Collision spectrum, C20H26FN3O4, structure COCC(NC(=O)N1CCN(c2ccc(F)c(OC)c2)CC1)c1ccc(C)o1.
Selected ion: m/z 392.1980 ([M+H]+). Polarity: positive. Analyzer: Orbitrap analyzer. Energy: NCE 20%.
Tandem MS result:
139.0751 [100]
211.1242 [74]
237.1034 [15]
109.0645 [10]
310.1564 [8]
97.0646 [3]
149.0230 [2]
